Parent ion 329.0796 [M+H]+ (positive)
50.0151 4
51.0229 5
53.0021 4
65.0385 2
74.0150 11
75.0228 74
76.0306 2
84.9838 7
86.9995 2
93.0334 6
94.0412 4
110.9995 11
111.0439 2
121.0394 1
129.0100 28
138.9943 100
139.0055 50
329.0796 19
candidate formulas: C12H18ClFO7 (-0.6 ppm), C16H13ClN4O2 (-1.2 ppm), C13H22ClFO2S2 (-3.2 ppm); 45 CHNOPSFCl formulas within 5 ppm
formula: C16H13ClN4O2
fragments: 138.9943 C7H4ClO+, 75.0228 C6H3+, 74.0150 C6H2+
groups: methoxy, benzene ring, aryl chloride
smiles: COc1ccc(-c2nc(N)n(C(=O)c3ccccc3Cl)n2)cc1
instrument: Orbitrap ID-X, MSn scans merged into one pseudo-MS2
collision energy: NCE 20/30/40/60 merged
